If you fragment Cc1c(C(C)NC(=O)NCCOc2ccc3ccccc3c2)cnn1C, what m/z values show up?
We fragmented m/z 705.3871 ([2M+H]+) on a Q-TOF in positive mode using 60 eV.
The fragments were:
86.0993 0.034, 87.0551 0.096 C3H7N2O+, 97.0754 0.558 C5H9N2+, 113.0712 0.044 C5H9N2O+, 123.0925 1.000 C7H11N2+, 141.0688 0.042 C11H9+, 142.0754 0.051, 155.0113 0.036, 165.0320 0.026, 188.1065 0.023 C12H14NO+
Collision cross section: 249.8
